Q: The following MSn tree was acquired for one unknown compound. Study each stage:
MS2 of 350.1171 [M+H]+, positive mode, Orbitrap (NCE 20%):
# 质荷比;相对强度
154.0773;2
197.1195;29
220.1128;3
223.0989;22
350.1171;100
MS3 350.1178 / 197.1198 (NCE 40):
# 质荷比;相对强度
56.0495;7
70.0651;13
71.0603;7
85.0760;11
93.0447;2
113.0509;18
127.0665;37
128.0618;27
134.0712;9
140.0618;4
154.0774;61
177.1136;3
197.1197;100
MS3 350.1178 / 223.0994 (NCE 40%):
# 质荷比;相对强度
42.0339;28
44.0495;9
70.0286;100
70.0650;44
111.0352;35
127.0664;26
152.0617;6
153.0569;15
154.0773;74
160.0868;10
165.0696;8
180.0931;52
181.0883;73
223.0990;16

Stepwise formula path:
C16H18ClFN5O+, minus C7H4ClNO gives C9H14FN4+
Q: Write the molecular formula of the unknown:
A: C16H17ClFN5O
Q: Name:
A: N-(2-Chlorophenyl)-4-(5-fluoro-6-methylpyrimidin-4-yl)piperazine-1-carboxamide
Q: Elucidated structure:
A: Cc1ncnc(N2CCN(C(=O)Nc3ccccc3Cl)CC2)c1F
